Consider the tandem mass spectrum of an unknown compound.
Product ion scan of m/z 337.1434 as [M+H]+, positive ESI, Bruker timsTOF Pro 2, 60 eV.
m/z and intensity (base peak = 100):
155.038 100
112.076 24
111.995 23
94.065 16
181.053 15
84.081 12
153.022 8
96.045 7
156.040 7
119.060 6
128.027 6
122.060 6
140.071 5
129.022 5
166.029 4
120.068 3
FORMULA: C16H21ClN4O2
SMILES: N1(C)CCC(C(=O)N2CCN(c3ccc(Cl)cn3)CC2)CC1=O
